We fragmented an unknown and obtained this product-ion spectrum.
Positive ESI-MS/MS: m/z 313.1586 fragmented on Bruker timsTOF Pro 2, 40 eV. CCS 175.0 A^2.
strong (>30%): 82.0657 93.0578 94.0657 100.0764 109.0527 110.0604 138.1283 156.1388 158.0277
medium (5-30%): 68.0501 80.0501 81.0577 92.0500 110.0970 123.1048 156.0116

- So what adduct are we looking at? [M+H]+
- Which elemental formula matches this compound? C15H24N2O3S
- SMILES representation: Cc1ccc(S(=O)(=O)N2CCC(C(C)(C)C)C(O)C2)cn1
- Identified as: 4-tert-butyl-1-[(6-methylpyridin-3-yl)sulfonyl]piperidin-3-ol
